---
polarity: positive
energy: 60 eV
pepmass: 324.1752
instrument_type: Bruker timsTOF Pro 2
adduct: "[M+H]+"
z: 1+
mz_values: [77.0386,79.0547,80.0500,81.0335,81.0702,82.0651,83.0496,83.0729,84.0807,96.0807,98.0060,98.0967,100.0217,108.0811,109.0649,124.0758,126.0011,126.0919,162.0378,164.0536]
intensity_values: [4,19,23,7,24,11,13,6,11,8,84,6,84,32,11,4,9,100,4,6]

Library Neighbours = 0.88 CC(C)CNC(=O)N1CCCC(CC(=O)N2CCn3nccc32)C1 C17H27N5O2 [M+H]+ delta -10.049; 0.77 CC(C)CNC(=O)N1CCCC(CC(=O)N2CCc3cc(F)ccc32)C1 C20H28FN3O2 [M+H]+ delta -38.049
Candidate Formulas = C24H21N (+1.6 ppm), C16H25N3O2S (+3.6 ppm), C13H23F2N3O4 (+7.0 ppm), C17H26NO3P (+9.0 ppm); 27 CHNOPSFCl formulas within 10 ppm
Formula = C16H25N3O2S
Fragments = 126.0919 C7H12NO+; 100.0217 C4H6NS+; 98.0060 C4H4NS+
Smiles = C1CCC(CC(=O)Nc2ccsc2)CN1C(=O)NCC(C)C
Name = N-(2-methylpropyl)-3-{[(thiophen-3-yl)carbamoyl]methyl}piperidine-1-carboxamide
